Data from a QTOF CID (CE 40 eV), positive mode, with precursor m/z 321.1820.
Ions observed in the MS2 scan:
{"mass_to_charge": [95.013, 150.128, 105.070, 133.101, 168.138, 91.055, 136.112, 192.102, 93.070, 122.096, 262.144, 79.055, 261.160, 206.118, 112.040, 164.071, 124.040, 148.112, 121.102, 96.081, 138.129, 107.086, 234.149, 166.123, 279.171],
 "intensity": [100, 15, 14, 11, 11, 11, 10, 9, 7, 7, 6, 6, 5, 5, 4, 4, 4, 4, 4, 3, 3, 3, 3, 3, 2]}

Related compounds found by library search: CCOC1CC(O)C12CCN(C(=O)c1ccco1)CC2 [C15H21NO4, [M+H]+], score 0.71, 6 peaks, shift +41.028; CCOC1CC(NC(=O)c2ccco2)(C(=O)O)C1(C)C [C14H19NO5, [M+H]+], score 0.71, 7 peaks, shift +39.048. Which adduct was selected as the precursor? [M+H]+. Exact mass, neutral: 320.1736. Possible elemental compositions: C10H21F5N6 (-0.2 ppm), C18H20N6 (-0.7 ppm), C17H24N2O4 (+3.5 ppm), C12H22F2N6O2 (-7.8 ppm); 29 CHNOPSFCl formulas within 10 ppm. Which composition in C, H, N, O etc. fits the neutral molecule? C17H24N2O4. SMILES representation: CC(=O)NC1CCOC(C2CCCCN2C(=O)c2ccco2)C1.
